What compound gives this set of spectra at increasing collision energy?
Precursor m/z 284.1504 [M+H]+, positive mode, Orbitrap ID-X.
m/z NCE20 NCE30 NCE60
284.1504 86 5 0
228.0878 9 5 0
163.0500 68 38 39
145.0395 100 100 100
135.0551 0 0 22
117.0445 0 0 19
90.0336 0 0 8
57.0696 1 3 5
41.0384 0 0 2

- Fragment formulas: 145.0395 C8H5N2O+, 135.0551 C7H7N2O+, 117.0445 C7H5N2+
- Which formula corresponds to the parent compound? C15H17N5O
- Please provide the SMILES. CC(C)Cn1cc(NC(=O)c2ncn3ccccc23)cn1
